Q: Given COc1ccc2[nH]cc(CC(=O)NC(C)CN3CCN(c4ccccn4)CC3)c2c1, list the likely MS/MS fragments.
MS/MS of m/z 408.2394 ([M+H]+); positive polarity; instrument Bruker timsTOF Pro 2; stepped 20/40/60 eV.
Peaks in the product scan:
mz:117.058 int:2.8
mz:121.077 int:18.0
mz:145.054 int:7.8
mz:147.093 int:8.0
mz:160.077 int:82.4
mz:164.119 int:2.7
mz:245.129 int:44.4
mz:408.240 int:100.0
CCS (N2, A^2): 201.3
